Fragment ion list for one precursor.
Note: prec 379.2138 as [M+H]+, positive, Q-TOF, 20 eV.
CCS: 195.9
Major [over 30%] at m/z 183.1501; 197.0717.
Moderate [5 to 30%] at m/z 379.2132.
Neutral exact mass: 378.2056. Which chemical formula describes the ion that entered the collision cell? C22H27N4O2+. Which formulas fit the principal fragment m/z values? 197.0717 C12H9N2O+; 183.1501 C10H19N2O+. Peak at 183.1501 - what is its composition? C10H19N2O+. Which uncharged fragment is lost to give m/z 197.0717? C10H18N2O. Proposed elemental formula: C22H26N4O2. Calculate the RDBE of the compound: 12. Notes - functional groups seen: lactam, urea, benzene ring, pyridine. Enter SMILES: O=C(Nc1ccnc(-c2ccccc2)c1)N1CCCC(N2CCCC2=O)CC1.
